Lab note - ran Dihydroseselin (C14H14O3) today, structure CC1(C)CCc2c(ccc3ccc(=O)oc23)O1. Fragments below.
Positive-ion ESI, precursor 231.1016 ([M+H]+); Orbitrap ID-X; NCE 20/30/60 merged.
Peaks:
{[175.039, 1.00], [231.102, 0.75], [147.044, 0.38], [91.054, 0.31], [119.049, 0.13]}
